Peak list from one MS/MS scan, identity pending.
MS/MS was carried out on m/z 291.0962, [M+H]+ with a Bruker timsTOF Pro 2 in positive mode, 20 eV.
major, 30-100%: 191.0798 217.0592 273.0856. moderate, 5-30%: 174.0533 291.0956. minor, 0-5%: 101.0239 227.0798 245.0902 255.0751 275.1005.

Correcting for [M+H]+, the parent compound comes out at 291.0962 - 1.0073 = 290.0889 Da.
Taking C12H13F3N2O3 from the 44 candidates at 10 ppm (+3.8 ppm error, RDBE 6).
Candidate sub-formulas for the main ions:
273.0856 C12H12F3N2O2+, loss of water (H2O)
217.0592 C9H8F3N2O+, loss of C3H6O2 (methyl acetate or propionic acid)
191.0798 C8H10F3N2+, loss of C4H4O3
174.0533 C8H7F3N+, loss of C4H7NO3
These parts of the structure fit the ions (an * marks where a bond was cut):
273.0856 *C(=O)C(C)C(=O)Nc1cccc(NCC(F)(F)F)c1
217.0592 *C(=O)Nc1cccc(NCC(F)(F)F)c1
191.0798 *Nc1cccc(NCC(F)(F)F)c1
174.0533 *c1cccc(NCC(F)(F)F)c1
Solution: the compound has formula C12H13F3N2O3 and SMILES CC(C(=O)O)C(=O)Nc1cccc(NCC(F)(F)F)c1.
